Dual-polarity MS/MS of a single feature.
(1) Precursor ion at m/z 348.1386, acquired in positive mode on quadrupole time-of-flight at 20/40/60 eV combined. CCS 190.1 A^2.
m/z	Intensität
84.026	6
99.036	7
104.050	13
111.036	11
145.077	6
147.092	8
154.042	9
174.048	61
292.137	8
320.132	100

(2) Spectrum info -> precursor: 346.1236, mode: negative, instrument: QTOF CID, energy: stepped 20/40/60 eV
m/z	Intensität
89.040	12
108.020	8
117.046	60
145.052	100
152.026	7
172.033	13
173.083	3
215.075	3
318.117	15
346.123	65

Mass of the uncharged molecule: 347.1313 from 348.1386 as [M+H]+; 347.1309 from 346.1236 as [M-H]-.
1. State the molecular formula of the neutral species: C15H15F2N7O
2. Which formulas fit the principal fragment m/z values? from the [M-H]- precursor, 173.083 C9H9N4-, 172.033 C6H4F2N3O-, 152.026 C6H3FN3O-, 145.052 C7H5N4-, 108.020 C4H2N3O-
3. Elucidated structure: C(C)(C(=O)Nc1cnn(CC(F)F)c1)n1nnc(-c2ccccc2)n1
